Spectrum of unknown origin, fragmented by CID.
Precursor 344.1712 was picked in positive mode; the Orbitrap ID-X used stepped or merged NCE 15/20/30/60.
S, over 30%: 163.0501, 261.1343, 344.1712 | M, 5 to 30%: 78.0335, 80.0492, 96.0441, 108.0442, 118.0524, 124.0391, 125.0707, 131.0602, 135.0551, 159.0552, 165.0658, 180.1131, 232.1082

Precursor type [M+H]+; M(neutral) = 344.1712 - 1.0073 = 343.1639 Da.
We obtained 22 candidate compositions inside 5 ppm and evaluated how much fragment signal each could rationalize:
C12H22ClN9O +1.0 ppm, 88%
C11H22N9O2P +1.5 ppm, 100%
C17H21N5O3 -1.5 ppm, 100%
C14H22FN5O4 -4.8 ppm, 76%
Tie-break: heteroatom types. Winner C17H21N5O3 (-1.5 ppm, RDBE 10); runner-up C11H22N9O2P needs more element kinds.
Explained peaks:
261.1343 C13H17N4O2+, loss of C4H5NO
163.0501 C8H7N2O2+, loss of C9H15N3O
135.0551 C7H7N2O+, loss of C10H15N3O2
131.0602 C8H7N2+, loss of C9H15N3O3
108.0442 C6H6NO+, loss of C11H16N4O2
96.0441 C5H6NO+, loss of C12H16N4O2
80.0492 C5H6N+, loss of C12H16N4O3
Likely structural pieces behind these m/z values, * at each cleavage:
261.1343 *CN1CCN(C(=O)c2ccc(C(=O)NC)nc2)CC1
163.0501 *C(=O)c1ccc(C(=O)NC)nc1
135.0551 *c1ccc(C(=O)NC)nc1
96.0441 *Cc1cc(C)no1
Confirmed: CNC(=O)c1ccc(C(=O)N2CCN(Cc3cc(C)no3)CC2)cn1 (C17H21N5O3).
